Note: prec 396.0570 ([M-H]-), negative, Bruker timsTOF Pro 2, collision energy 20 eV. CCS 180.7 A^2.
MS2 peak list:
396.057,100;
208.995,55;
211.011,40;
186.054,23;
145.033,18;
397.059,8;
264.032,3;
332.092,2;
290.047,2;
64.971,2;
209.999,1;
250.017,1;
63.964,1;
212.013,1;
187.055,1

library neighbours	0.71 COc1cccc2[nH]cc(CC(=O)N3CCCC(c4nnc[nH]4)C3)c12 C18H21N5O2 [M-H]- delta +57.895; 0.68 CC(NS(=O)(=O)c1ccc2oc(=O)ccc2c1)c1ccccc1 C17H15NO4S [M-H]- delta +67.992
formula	C15H18F3NO4S2
fragments	211.011 C6H11O4S2-, 208.995 C6H9O4S2-, 186.054 C9H7F3N-, 145.033 C6H9O2S-
groups	sulfone, aniline nitrogen, sulfonamide, benzene ring, trifluoromethyl
smiles	O=S1(=O)CCCC(CS(=O)(=O)N2CCc3c2cccc3C(F)(F)F)C1
